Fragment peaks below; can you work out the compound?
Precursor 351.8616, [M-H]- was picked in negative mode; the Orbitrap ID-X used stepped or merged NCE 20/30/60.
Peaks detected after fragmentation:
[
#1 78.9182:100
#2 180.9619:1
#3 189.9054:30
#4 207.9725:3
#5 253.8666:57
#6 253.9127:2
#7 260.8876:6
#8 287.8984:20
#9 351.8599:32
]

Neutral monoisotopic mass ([M-H]-): 351.8616 + 1.0073 = 352.8689 Da
Allowing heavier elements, C8H5BrClN3O2S2 fits at -1.8 ppm (RDBE 7).
Assign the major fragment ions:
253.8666 C5H2BrClNO2S-, loss of C3H2N2S
189.9054 C5H2BrClN-, loss of C3H2N2O2S2
78.9182 Br-, loss of C8H4ClN3O2S2; bromide
Substructures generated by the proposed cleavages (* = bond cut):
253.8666 *S(=O)(=O)c1cnc(Cl)c(Br)c1
189.9054 *c1cnc(Cl)c(Br)c1
These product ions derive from O=S(=O)(Nc1nccs1)c1cnc(Cl)c(Br)c1, molecular formula C8H5BrClN3O2S2.
